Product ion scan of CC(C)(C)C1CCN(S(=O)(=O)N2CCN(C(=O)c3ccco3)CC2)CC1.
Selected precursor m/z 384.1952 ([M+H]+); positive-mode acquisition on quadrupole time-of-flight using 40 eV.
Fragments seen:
strong (>30%): 95.0133 [C5H3O2+] 140.1441 [C9H18N+]
medium (5-30%): 179.0823 [C9H11N2O2+] 236.1651 84.0682 [C4H8N2+] 83.0604 [C4H7N2+] 97.1016 [C7H13+] 68.0498 [C4H6N+]
